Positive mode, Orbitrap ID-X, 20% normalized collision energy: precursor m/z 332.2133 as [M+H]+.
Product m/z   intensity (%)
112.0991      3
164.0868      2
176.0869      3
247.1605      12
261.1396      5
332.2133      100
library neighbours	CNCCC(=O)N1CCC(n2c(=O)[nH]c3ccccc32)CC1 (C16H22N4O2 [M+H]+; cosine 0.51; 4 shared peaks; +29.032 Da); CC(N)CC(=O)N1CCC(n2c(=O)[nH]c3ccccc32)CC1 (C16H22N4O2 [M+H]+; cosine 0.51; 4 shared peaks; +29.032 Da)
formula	C19H26FN3O
fragments	261.1396 C15H18FN2O+, 247.1605 C15H20FN2+
rdbe	8
smiles	O=C(NC1CC1)C(c1ccc(F)cc1)N1CCC(N2CCCC2)C1
